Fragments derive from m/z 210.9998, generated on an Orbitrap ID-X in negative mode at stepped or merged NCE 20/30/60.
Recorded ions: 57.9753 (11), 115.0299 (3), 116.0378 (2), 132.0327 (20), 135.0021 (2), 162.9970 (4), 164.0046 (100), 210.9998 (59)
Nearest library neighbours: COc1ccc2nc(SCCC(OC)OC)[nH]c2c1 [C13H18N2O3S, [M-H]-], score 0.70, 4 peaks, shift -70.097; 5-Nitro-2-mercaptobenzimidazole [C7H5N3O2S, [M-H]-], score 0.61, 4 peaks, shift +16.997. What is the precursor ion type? [M-H]-. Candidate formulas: C13H2F2O (-1.4 ppm), C5H4ClF3N4 (-2.7 ppm), C8H8N2OS2 (-3.4 ppm); 9 CHNOPSFCl formulas within 5 ppm. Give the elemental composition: C8H8N2OS2. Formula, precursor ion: C8H7N2OS2-. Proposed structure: CSC1=N[S+]([O-])c2ccccc2N1.
